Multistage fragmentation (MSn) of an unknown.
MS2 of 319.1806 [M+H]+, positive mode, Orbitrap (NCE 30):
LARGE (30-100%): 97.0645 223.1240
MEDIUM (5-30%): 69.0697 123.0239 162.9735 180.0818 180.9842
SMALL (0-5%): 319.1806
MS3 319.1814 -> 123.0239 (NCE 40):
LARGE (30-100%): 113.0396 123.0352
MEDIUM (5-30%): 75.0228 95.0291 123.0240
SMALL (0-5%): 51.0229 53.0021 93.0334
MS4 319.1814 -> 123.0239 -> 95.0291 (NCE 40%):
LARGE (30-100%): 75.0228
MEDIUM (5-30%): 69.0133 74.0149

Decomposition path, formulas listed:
C18H24FN2O2+ -(C11H20N2O)-> C7H4FO+ -(CO)-> C6H4F+
1. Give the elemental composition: C18H23FN2O2
2. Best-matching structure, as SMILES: CC1(C)CC1C(=O)N1CCCN(C(=O)c2ccc(F)cc2)CC1
